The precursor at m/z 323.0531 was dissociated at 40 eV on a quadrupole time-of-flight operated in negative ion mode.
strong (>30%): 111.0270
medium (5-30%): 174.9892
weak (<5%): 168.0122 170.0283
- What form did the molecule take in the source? [M-H]-
- Neutral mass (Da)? 324.0602
- Anyone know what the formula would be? C14H16N2O3S2
- Fragment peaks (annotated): 174.9892 C6H7O2S2-, 111.0270 C6H7S-
- Assigned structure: Cc1cc(S(=O)(=O)NC(C(N)=O)c2ccccc2)c(C)s1
